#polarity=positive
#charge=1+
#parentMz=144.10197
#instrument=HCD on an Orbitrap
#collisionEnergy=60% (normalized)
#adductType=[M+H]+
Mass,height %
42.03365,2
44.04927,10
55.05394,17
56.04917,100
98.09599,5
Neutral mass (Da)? 143.0946. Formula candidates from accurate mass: C7H13NO2 (+0.5 ppm). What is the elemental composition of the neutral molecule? C7H13NO2. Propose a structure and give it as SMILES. CC1CN(C(C)C(=O)O)C1.
